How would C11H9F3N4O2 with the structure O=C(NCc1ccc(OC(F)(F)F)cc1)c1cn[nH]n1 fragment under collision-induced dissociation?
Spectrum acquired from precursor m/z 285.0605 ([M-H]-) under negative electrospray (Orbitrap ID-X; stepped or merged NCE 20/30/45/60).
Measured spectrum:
40.0188|8 C2H2N-, 68.0249|46 C2H2N3-, 84.9901|6 CF3O-, 285.0605|100 C11H8F3N4O2-
